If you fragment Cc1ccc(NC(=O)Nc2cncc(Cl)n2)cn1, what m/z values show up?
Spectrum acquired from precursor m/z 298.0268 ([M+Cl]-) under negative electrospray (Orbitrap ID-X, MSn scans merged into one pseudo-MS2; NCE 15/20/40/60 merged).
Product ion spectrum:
over 30%: 128.0020 [C4H3ClN3-]. 5 to 30%: 65.0144, 92.0253 [C4H2N3-], 262.0500 [C11H9ClN5O-]. up to 5%: 107.0614 [C6H7N2-].
